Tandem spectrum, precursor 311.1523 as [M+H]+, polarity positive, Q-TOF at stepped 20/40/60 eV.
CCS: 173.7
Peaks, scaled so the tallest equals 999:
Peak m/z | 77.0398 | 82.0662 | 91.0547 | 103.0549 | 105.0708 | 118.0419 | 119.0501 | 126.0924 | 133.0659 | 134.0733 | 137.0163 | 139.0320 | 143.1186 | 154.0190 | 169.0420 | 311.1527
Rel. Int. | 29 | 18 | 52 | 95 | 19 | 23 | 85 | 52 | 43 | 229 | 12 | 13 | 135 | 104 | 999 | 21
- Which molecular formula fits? C16H23ClN2O2
- Substructures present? amide; methoxy; tertiary amine; benzene ring; piperidine; aryl chloride
- Structure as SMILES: COc1ccc(C(C)N2CCC(CC(N)=O)CC2)cc1Cl
